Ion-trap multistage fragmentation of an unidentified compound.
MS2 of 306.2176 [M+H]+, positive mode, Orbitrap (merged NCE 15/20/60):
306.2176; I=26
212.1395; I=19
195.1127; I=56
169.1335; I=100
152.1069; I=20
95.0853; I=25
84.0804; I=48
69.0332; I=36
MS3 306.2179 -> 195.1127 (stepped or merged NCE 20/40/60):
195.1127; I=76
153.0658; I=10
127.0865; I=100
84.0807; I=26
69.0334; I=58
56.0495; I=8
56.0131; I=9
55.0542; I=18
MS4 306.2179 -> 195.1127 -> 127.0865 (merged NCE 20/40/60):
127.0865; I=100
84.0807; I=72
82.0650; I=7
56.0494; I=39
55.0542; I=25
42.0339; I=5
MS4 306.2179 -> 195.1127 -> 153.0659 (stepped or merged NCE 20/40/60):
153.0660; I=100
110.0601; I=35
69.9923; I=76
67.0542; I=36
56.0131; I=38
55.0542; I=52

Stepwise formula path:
C17H28N3O2+ -(C7H13N)-> C10H15N2O2+ -(C4H4O)-> C6H11N2O+
C17H28N3O2+ -(C7H13N)-> C10H15N2O2+ -(C3H6)-> C7H9N2O2+
{"formula": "C17H27N3O2", "smiles": "O=C(NCC1=CCCCC1)NC1CCN(C(=O)C2CC2)CC1"}
